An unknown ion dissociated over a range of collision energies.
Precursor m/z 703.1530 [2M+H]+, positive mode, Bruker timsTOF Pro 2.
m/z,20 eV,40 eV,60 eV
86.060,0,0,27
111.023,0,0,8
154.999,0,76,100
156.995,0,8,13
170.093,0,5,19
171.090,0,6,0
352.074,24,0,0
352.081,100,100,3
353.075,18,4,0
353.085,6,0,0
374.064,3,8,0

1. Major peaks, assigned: 170.093 C7H12N3O2+; 154.999 C7H7S2+; 86.060 C4H8NO+
2. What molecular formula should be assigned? C15H17N3O3S2
3. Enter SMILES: Cc1noc(C2CC(O)CN2C(=O)C2SCCc3sccc32)n1
